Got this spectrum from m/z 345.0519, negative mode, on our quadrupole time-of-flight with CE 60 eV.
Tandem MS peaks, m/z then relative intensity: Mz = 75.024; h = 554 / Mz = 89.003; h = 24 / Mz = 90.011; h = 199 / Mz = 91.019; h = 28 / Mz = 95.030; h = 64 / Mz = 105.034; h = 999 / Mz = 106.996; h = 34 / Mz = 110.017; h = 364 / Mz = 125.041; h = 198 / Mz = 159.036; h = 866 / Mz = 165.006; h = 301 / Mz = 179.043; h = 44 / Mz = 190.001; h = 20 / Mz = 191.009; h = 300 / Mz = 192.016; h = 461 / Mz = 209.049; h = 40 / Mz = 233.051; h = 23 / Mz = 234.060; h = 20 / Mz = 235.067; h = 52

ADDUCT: [M-H]-
NEUTRAL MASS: 346.0588
PRECURSOR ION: C17H11F2N2O2S-
FORMULA: C17H12F2N2O2S
SMILES: COc1ccc(C(=O)Nc2scnc2-c2ccc(F)cc2)c(F)c1
